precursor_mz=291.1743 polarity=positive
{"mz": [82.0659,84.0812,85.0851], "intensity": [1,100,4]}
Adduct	[M+H]+
Formula	C13H26N2O3S
Precursor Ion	C13H27N2O3S+
Fragments	84.0812 C5H10N+
Smiles	CNC(=O)C1CCCCN1S(=O)(=O)CCC(C)(C)C
Name	1-(3,3-dimethylbutanesulfonyl)-N-methylpiperidine-2-carboxamide
Instrument	Bruker timsTOF Pro 2
Collision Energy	60 eV
Ccs	170.3
